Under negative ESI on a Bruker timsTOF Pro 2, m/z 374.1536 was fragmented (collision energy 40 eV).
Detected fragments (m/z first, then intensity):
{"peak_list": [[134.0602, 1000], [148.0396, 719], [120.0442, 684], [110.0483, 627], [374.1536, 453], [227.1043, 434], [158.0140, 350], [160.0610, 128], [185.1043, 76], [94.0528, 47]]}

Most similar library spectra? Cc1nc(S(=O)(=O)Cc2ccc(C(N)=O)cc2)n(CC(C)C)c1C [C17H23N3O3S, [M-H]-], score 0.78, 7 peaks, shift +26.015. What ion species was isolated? [M-H]-. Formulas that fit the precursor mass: C17H27F2N3S2 (-1.5 ppm), C19H25N3O3S (-2.1 ppm), C13H30ClN3O5S (+3.7 ppm); 85 CHNOPSFCl formulas within 10 ppm. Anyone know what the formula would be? C19H25N3O3S. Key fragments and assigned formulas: 158.0140 C5H6N2O2S-, 134.0602 C8H8NO-, 120.0442 C7H6NO-. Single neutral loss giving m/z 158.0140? C14H18NO. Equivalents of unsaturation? 9. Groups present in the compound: amide; sulfone; benzene ring; imidazole. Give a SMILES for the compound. Cc1nc(S(=O)(=O)Cc2ccc(C(N)=O)cc2)n(C2CCCCC2)c1C.
